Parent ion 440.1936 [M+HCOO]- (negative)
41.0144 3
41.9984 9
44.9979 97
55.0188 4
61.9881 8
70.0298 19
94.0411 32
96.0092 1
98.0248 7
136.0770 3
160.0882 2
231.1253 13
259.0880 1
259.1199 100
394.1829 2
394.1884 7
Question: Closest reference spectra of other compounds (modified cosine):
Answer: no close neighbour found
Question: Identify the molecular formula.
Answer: C21H25N5O3
Question: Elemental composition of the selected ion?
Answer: C22H26N5O5-
Question: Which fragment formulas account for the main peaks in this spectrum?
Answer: 394.1884 C21H24N5O3-, 259.1199 C13H15N4O2-, 231.1253 C12H15N4O-, 98.0248 C4H4NO2-, 94.0411 C4H4N3-, 70.0298 C3H4NO-, 55.0188 C3H3O-, 41.9984 CNO-
Question: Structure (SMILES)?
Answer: c1(N2CC(C(=O)NC3CCCN(c4ncccn4)C3)CC2=O)ccccc1OC
Question: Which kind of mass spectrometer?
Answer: Orbitrap ID-X, MSn scans merged into one pseudo-MS2
Question: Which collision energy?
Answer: merged NCE 15/20/40/60
